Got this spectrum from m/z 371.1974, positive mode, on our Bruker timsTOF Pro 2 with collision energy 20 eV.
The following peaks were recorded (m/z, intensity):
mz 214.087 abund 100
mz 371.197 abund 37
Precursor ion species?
[M+H]+
Determine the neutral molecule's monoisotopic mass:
370.1893
Formulas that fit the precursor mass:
C14H32ClN4O3P (+0.2 ppm), C21H26N2O4 (+2.3 ppm), C18H36ClFS2 (-8.0 ppm); 59 CHNOPSFCl formulas within 10 ppm
What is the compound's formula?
C21H26N2O4
Please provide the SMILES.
o1c(-c2ccccc2)cnc1CCCC(=O)N1CCCC(CCC(=O)O)C1
